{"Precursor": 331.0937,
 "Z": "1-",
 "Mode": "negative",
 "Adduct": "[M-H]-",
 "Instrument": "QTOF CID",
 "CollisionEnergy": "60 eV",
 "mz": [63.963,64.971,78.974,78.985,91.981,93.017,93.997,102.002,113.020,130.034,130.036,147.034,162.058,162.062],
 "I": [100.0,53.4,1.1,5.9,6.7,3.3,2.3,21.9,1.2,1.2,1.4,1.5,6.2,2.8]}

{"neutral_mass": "332.1006", "precursor_ion": "C14H17F2N2O3S-", "fragments": "102.002 C3H4NOS-, 64.971 HO2S-, 63.963 O2S-", "formula": "C14H18F2N2O3S", "rdbe": "6", "groups": "amide; sulfonamide; benzene ring; aryl fluoride", "smiles": "C1(CNS(=O)(=O)CCNC(=O)c2cc(F)cc(F)c2)CCC1"}
